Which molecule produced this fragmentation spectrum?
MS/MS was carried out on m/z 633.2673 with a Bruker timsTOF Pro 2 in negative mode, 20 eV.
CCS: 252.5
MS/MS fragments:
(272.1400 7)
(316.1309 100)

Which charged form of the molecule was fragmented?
[2M-H]-
Monoisotopic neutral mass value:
317.1376
Precursor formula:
C32H37N6O8-
Give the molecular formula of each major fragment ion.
316.1309 C16H18N3O4-, 272.1400 C15H18N3O2-
Annotation, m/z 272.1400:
C15H18N3O2-
Based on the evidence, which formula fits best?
C16H19N3O4
What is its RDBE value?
9
functional_groups:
carboxylic acid, amide, methoxy, benzene ring, pyrazole
Report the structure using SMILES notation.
O=C(O)c1ccc(NC(=O)c2cnn(C(C)(C)C)c2)cc1OC
